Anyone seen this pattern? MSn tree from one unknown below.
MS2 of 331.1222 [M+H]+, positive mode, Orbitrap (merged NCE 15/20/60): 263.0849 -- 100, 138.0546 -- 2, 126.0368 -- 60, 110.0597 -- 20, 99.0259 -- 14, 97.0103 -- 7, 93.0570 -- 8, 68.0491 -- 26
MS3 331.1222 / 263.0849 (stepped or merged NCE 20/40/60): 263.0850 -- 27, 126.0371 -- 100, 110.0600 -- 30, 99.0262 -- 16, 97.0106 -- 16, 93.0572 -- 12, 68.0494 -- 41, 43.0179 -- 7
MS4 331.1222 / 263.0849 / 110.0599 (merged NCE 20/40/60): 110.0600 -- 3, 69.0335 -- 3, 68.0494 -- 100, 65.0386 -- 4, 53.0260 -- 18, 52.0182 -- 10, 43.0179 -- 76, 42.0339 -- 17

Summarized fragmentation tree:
C16H19N4O2S+, minus C3H4N2 gives C13H15N2O2S+, minus C7H7NOS gives C6H8NO+
Provide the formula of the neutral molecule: C16H18N4O2S
Structure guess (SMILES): Cc1noc(C)c1CC(=O)NCC(c1cccs1)n1cccn1
